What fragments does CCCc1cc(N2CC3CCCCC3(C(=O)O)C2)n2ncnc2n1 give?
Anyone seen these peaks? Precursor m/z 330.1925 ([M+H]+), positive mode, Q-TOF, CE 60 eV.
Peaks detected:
77.0387 (12), 79.0544 (19), 91.0546 (16), 107.0483 (9), 134.0588 (10), 136.0868 (13), 137.0712 (11), 137.0821 (11), 148.0876 (11), 149.0697 (15), 161.0701 (35), 162.0793 (15), 178.1093 (21), 190.1089 (100), 256.1561 (22), 284.1857 (9), 301.1535 (13), 330.1924 (14)
Collision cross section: 181.8
